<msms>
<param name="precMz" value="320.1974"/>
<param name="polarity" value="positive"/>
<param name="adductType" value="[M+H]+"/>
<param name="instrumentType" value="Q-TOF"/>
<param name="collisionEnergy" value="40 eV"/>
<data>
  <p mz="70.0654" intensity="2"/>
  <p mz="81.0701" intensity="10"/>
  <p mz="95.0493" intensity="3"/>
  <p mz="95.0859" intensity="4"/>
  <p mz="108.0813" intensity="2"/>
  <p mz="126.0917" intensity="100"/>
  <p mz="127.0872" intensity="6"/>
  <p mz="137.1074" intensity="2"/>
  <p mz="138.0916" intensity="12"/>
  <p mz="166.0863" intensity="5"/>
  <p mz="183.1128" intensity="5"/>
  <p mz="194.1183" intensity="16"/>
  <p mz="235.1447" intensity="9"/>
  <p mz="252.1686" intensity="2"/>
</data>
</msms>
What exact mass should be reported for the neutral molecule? 319.1896. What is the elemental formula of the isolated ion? C17H26N3O3+. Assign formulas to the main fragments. 194.1183 C11H16NO2+, 138.0916 C8H12NO+, 126.0917 C7H12NO+. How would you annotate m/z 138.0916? C8H12NO+. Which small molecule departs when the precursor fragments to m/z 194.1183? C6H10N2O. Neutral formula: C17H25N3O3. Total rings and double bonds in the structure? 7. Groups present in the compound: amide; lactam. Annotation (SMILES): N(C(=O)C1CC1)C1CCC(C(=O)N2CC(=O)N(C3CC3)C2)CC1.
